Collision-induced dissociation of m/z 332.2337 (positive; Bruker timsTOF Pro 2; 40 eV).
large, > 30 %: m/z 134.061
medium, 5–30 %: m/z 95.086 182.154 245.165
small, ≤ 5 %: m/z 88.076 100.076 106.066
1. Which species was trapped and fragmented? [M+H]+
2. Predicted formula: C19H29N3O2
3. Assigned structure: NC(=O)c1cccc(CNCC2(N3CCOCC3)CCCCC2)c1
